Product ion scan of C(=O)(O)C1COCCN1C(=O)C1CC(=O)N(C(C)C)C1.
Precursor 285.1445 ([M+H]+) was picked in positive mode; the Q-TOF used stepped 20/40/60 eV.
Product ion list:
```
72.0812[12] C4H10N+
84.0450[20] C4H6NO+
86.0607[25] C4H8NO+
130.0505[4] C5H8NO3+
132.0662[23] C5H10NO3+
172.0979[8] C8H14NO3+
186.0767[5] C8H12NO4+
197.0929[11] C9H13N2O3+
214.0718[82] C9H12NO5+
239.1395[6] C12H19N2O3+
243.0981[24] C10H15N2O5+
285.1455[100] C13H21N2O5+
```
